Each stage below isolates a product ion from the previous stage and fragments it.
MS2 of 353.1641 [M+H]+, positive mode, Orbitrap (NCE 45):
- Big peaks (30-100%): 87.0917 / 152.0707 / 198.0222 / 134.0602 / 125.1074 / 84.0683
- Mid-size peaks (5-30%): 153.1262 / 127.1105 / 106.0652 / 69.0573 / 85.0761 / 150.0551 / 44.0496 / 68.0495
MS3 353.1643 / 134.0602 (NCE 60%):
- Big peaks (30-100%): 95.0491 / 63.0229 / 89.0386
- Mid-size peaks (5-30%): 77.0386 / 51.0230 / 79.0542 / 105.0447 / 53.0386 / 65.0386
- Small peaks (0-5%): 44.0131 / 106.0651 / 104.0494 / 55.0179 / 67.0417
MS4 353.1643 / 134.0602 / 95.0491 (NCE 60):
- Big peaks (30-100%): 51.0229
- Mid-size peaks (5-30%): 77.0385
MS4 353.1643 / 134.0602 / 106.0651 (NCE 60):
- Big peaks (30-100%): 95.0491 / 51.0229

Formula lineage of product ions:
C16H25N4O3S+, minus C8H17N3O2S gives C8H8NO+, minus C2HN gives C6H7O+
C16H25N4O3S+, minus C8H17N3O2S gives C8H8NO+, minus CO gives C7H8N+
FORMULA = C16H24N4O3S
SMILES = Cc1ccc(S(=O)(=O)N2CCC(N3CCNCC3)C2)cc1C(N)=O
